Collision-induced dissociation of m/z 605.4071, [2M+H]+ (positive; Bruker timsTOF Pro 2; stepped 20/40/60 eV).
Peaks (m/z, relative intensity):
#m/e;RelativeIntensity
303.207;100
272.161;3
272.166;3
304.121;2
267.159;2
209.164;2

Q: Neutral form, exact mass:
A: 302.1994
Q: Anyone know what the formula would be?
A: C18H26N2O2
Q: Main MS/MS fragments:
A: 303.207 C18H27N2O2+
Q: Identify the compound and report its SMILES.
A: CC(Oc1ccccc1)C(=O)NC1CC2CCCC(C1)N2C
